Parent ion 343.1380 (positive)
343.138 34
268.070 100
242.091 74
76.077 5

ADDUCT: [M+H]+
CANDIDATE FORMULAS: C7H19ClF4N8O (+0.2 ppm), C15H17F3N4O2 (+1.1 ppm), C17H23FO4S (+1.8 ppm), C13H23FO9 (-5.5 ppm), C17H18N4O4 (-6.1 ppm); 69 CHNOPSFCl formulas within 10 ppm
FORMULA: C15H17F3N4O2
FRAGMENTS: 268.070 C12H9F3N3O+, 242.091 C11H11F3N3+, 76.077 C3H10NO+
RDBE: 8
SMILES: Cc1cc(NC(=O)NC(C)CO)n(-c2cccc(C(F)(F)F)c2)n1
INSTRUMENT: Bruker timsTOF Pro 2
COLLISION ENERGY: 20 eV
CCS: 175.5
